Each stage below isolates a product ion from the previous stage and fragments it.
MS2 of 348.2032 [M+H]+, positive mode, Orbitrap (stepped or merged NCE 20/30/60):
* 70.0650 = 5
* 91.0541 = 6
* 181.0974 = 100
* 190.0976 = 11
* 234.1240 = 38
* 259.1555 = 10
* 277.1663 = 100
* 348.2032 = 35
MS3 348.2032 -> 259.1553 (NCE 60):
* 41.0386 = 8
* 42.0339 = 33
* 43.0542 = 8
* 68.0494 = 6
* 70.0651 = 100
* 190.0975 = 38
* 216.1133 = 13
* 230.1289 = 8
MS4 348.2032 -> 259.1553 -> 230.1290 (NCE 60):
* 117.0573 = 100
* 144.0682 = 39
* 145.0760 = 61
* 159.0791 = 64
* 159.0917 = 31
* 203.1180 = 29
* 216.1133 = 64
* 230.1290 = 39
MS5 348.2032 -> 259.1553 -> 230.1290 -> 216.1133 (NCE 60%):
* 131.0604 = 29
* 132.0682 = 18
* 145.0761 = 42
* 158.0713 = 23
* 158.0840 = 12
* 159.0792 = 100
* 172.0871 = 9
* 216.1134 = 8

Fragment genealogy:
C17H26N5O3+ -(C3H7NO2)-> C14H19N4O+ -(CH3N)-> C13H16N3O+ -(CH2)-> C12H14N3O+
Formula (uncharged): C17H25N5O3
Tentative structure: CCNC(=O)N1CCN(C(=O)c2cc(N3CCOCC3)ccn2)CC1
